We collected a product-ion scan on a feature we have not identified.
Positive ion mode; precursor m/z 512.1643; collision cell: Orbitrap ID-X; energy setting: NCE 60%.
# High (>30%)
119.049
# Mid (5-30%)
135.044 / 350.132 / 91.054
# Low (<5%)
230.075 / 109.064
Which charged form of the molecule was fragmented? [M+H]+. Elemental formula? C29H25N3O4S. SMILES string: Cc1ccccc1C(=O)N1CCc2cc(-c3nc(NC(=O)Cc4ccc5c(c4)OCO5)sc3C)ccc21.
